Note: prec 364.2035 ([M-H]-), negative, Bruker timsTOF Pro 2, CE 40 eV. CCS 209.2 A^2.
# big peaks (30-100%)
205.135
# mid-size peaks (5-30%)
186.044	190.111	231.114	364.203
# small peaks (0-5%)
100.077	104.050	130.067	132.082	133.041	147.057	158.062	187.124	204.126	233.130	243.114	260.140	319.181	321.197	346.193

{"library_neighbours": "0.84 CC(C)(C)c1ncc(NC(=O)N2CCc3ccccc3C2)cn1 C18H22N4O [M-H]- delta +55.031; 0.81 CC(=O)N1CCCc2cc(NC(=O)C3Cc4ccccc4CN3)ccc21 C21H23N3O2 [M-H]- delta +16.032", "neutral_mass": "365.2103", "formula": "C22H27N3O2", "precursor_ion": "C22H26N3O2-", "fragments": "260.140 C14H18N3O2-; 231.114 C13H15N2O2-; 205.135 C12H17N2O-; 190.111 C11H14N2O-; 186.044 C10H6N2O2-", "smiles": "Cc1ccc(NC(=O)C2Cc3ccccc3CN2)cc1NC(=O)C(C)(C)C"}
